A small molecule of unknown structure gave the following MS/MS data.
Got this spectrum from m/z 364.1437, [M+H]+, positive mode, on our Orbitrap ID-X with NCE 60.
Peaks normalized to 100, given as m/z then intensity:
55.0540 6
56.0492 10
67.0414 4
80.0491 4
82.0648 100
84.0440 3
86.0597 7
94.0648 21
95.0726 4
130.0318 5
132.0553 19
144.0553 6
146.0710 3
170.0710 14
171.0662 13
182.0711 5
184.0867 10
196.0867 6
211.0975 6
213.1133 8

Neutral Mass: 363.1365
Precursor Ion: C16H22N5O3S+
Fragments: 184.0867 C11H10N3+; 170.0710 C10H8N3+; 132.0553 C7H6N3+; 94.0648 C6H8N+; 82.0648 C5H8N+
Formula: C16H21N5O3S
Rdbe: 9
Groups: nitrile; sulfonamide; pyridine; morpholine; pyrrolidine
Smiles: C12CN(c3ccc(C#N)cn3)CC1CCN2S(=O)(=O)N1CCOCC1
